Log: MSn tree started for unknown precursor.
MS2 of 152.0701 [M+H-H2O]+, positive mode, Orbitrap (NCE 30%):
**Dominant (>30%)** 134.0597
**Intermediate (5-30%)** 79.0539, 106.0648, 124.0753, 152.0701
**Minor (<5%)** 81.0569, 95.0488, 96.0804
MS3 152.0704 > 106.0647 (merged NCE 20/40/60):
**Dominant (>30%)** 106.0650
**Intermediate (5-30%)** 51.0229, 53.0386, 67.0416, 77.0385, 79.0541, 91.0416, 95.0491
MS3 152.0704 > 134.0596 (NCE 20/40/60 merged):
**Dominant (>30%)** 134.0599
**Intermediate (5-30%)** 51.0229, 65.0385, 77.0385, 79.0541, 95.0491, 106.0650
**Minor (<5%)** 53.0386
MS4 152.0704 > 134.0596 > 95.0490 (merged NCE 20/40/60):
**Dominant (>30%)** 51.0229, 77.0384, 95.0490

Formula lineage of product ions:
C8H10NO2+ -(CH2O2)-> C7H8N+
C8H10NO2+ -(H2O)-> C8H8NO+ -(C2HN)-> C6H7O+
FORMULA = C8H11NO3
CLASS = Pyridines and derivatives / Pyridoxines
NAME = pyridoxine
SMILES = c1(CO)c(CO)cnc(C)c1O
